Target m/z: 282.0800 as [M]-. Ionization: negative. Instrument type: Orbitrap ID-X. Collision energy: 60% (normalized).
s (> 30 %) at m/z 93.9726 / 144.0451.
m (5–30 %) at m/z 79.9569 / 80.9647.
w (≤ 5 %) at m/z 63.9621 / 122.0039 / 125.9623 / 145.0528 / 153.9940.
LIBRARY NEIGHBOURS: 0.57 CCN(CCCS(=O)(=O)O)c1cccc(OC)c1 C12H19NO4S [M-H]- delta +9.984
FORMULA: C13H16NO4S+
FRAGMENTS: 145.0528 C9H7NO-; 144.0451 C9H6NO-; 122.0039 C3H6O3S-; 93.9726 CH2O3S-; 80.9647 HO3S-; 79.9569 O3S-
SMILES: COc1ccc2c(ccc[n+]2CCCS(=O)(=O)O)c1
